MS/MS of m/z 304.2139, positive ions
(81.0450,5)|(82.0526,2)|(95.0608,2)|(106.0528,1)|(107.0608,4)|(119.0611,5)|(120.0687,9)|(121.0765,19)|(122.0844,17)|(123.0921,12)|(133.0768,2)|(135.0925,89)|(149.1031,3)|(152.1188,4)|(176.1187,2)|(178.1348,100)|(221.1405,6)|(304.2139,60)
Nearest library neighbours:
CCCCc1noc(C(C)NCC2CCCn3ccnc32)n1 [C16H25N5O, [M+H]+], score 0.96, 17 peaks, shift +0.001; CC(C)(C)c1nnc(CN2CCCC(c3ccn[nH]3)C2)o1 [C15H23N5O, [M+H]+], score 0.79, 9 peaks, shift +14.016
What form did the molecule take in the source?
[M+H]+
Which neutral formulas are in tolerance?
C16H25N5O (+2.4 ppm), C15H30ClN3O (-3.7 ppm), C15H29NO5 (+6.8 ppm), C13H29N5OS (-8.8 ppm); 8 CHNOPSFCl formulas within 10 ppm
Candidate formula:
C16H25N5O
Ion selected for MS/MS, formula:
C16H26N5O+
Peak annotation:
178.1348 C10H16N3+, 135.0925 C8H11N2+, 123.0921 C7H11N2+, 122.0844 C7H10N2+, 121.0765 C7H9N2+
Putative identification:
[1-(3-tert-butyl-1,2,4-oxadiazol-5-yl)ethyl]({5H,6H,7H,8H-imidazo[1,2-a]pyridin-8-yl}methyl)amine
Which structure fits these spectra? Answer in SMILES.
CC(NCC1CCCn2ccnc21)c1nc(C(C)(C)C)no1
Instrument:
Bruker timsTOF Pro 2
Energy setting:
20/40/60 eV combined
CCS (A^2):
171.9
